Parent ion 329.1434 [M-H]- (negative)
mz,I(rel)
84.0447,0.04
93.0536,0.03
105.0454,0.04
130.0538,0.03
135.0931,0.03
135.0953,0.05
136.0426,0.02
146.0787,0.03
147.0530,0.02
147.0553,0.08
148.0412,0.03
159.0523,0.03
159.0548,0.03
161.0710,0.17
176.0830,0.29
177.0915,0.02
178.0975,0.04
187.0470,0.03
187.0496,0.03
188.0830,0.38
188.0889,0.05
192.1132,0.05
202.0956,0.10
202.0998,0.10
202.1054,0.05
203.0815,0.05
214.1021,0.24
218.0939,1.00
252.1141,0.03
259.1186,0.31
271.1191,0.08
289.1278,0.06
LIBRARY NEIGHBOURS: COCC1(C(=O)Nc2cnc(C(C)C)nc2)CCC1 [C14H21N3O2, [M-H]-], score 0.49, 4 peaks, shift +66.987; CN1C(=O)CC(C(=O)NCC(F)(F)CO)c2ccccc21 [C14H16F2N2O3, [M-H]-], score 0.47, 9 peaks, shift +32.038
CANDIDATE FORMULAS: C14H20F2N4O3 (+1.0 ppm), C16H26O5S (+1.8 ppm), C19H23ClN2O (+2.4 ppm), C12H25F2N2O4P (-4.0 ppm); 50 CHNOPSFCl formulas within 10 ppm
FORMULA: C14H20F2N4O3
PRECURSOR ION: C14H19F2N4O3-
NAME: (2S,3S)-N-(2,2-difluoro-3-hydroxypropyl)-1-methyl-2-(1-methyl-1H-imidazol-2-yl)-6-oxopiperidine-3-carboxamide
SMILES: N1(C)C(=O)CCC(C(=O)NCC(F)(F)CO)C1c1nccn1C
INSTRUMENT: Bruker timsTOF Pro 2
COLLISION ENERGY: 40 eV
CCS: 171.8
